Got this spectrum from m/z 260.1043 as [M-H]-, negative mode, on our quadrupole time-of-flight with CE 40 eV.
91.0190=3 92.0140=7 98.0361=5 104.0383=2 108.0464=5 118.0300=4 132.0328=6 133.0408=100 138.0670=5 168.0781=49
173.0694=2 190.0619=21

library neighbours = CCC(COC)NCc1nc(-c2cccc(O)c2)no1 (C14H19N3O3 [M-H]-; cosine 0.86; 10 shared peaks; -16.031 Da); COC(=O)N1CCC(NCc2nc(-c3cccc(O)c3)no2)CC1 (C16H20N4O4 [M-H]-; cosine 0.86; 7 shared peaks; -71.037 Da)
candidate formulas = C13H15N3O3 (+0.9 ppm), C10H19ClF3NO (+3.3 ppm), C10H16FN3O4 (-3.5 ppm), C7H16N7O2P (+4.9 ppm); 15 CHNOPSFCl formulas within 10 ppm
formula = C13H15N3O3
fragments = 190.0619 C9H8N3O2-, 168.0781 C7H10N3O2-, 133.0408 C7H5N2O-
rdbe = 8
smiles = C1CC(NCc2nc(-c3cccc(O)c3)no2)CO1
name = 3-(5-{[(oxolan-3-yl)amino]methyl}-1,2,4-oxadiazol-3-yl)phenol
